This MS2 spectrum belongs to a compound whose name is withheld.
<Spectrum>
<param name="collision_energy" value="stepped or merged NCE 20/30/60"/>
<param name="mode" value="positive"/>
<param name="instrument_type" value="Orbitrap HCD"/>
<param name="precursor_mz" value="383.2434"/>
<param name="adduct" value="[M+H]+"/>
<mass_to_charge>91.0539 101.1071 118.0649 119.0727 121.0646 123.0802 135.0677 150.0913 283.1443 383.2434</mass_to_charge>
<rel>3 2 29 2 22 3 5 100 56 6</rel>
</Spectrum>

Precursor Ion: C22H31N4O2+
Fragments: 283.1443 C17H19N2O2+, 150.0913 C9H12NO+, 135.0677 C8H9NO+, 121.0646 C8H9O+, 118.0649 C8H8N+
Formula: C22H30N4O2
Rdbe: 10
Groups: methoxy, tertiary amine, urea, benzene ring, piperazine
Smiles: COc1ccc(C(CNC(=O)Nc2cccc(C)c2)N2CCN(C)CC2)cc1
